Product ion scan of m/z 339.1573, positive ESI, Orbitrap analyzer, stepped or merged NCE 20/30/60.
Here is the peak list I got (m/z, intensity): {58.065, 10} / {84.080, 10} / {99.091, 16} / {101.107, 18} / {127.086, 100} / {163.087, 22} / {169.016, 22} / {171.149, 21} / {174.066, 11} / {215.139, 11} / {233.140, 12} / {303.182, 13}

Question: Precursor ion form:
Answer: [M+H]+
Question: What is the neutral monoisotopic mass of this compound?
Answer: 338.1510
Question: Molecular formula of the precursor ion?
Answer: C16H24ClN4O2+
Question: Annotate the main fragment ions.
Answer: 171.149 C9H19N2O+, 169.016 C7H6ClN2O+, 163.087 C9H11N2O+, 127.086 C6H11N2O+, 101.107 C5H13N2+
Question: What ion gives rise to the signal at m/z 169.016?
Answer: C7H6ClN2O+
Question: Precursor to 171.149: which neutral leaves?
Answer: C7H5ClN2O
Question: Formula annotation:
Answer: C16H23ClN4O2
Question: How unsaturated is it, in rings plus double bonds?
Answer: 7
Question: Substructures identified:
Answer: amide, urea, pyridine, aryl chloride
Question: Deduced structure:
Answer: Cc1c(Cl)cncc1NC(=O)N1CCCN(C(=O)C(C)C)CC1
